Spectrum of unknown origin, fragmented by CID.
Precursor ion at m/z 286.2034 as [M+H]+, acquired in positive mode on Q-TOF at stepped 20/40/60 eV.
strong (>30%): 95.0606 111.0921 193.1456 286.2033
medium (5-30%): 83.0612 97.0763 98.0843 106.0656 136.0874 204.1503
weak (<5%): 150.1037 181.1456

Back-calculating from [M+H]+, 286.2034 - 1.0073 yields a neutral mass of 285.1961 Da.
Q: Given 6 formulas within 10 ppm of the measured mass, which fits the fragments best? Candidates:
C13H24FN5O -1.3 ppm, 90%
C16H23N5 +2.7 ppm, 96%
C15H28ClN3 -3.7 ppm, 43%
C15H27NO4 +7.4 ppm, 0%
C13H27N5S -9.1 ppm, 90%
C16H23N5 accounts for the largest share of fragment intensity and is selected (+2.7 ppm, RDBE 8).
Assign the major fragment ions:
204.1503 C12H18N3+, loss of C4H6N2
193.1456 C10H17N4+, loss of C6H7N
111.0921 C6H11N2+, loss of C10H13N3
98.0843 C5H10N2+, loss of C11H14N3
95.0606 C5H7N2+, loss of C11H17N3
Interpreted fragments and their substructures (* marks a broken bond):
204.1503 *CN1CCN(CCc2ccccn2)CC1
193.1456 *CN1CCN(Cc2nccn2C)CC1
95.0606 *Cc1nccn1C
Structure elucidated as Cn1ccnc1CN1CCN(CCc2ccccn2)CC1; its formula is C16H23N5.
